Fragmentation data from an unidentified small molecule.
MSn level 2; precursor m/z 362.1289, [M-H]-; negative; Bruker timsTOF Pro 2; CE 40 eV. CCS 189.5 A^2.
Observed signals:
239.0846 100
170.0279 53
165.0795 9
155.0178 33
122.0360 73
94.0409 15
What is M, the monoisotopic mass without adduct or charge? 363.1365
Give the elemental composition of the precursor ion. C16H20N5O3S-
Assigned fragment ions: 239.0846 C11H15N2O2S-, 170.0279 C7H8NO2S-, 122.0360 C5H4N3O-
The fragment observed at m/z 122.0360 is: C5H4N3O-
Identify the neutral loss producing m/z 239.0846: C5H5N3O
Molecular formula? C16H21N5O3S
Ring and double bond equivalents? 9
Notes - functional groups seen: amide, sulfonamide, benzene ring, piperazine
Elucidated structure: Cc1ccc(S(=O)(=O)N2CCN(C(=O)CCc3nnc[nH]3)CC2)cc1
